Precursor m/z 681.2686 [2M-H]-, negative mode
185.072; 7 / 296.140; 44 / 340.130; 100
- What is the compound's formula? C18H19N3O4
- What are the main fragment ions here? 340.130 C18H18N3O4-, 296.140 C17H18N3O2-, 185.072 C11H9N2O-
- Connectivity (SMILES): O=C(O)C1CCCN(C(=O)c2ccc(-c3nc(C4CC4)no3)cc2)C1
- Instrument: Bruker timsTOF Pro 2
- CE: stepped 20/40/60 eV
- Collision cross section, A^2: 247.3
